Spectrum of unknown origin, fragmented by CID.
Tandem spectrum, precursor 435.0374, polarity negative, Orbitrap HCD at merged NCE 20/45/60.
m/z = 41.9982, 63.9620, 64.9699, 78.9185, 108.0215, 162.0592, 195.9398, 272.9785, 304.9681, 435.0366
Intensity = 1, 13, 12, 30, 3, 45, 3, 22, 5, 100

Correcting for [M-H]-, the parent compound comes out at 435.0374 + 1.0073 = 436.0447 Da.
Allowing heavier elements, C19H21BrN2O3S fits at -2.2 ppm (RDBE 10).
Assign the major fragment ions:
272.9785 C13H8BrNO-, loss of C6H12NO2S
195.9398 C7H3BrNO-, loss of C12H17NO2S
162.0592 C6H12NO2S-, loss of C13H8BrNO
78.9185 Br-, loss of C19H20N2O3S; bromide
64.9699 HO2S-, loss of C19H19BrN2O
63.9620 O2S-, loss of C19H20BrN2O
Verdict: AK-7, formula C19H21BrN2O3S, SMILES S(=O)(=O)(c1cccc(C(=O)Nc2cccc(Br)c2)c1)N1CCCCCC1.
